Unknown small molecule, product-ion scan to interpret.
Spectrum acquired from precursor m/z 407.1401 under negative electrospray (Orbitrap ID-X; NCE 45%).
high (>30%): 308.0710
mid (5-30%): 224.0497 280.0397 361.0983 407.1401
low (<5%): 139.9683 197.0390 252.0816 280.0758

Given [M-H]-, one obtains M = 407.1401 + 1.0073 = 408.1474 Da.
86 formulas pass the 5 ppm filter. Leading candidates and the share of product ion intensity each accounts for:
C26H20N2O3 0.0 ppm, 98%
C11H24N10O3S2 -0.1 ppm, 100%
C18H24N4O5S +1.6 ppm, 100%
Tie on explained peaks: C18H24N4O5S vs C11H24N10O3S2. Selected C18H24N4O5S at +1.6 ppm, RDBE 9.
What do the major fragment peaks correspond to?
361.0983 C16H17N4O4S-, loss of ethanol (C2H6O)
280.0758 C12H14N3O3S-, loss of C6H9NO2
224.0497 C9H10N3O2S-, loss of C9H13NO3
In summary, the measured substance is CCCCn1c(=O)[nH]c2c(C(=O)N3CCC(C(=O)OCC)CC3)snc2c1=O, of composition C18H24N4O5S.
Exact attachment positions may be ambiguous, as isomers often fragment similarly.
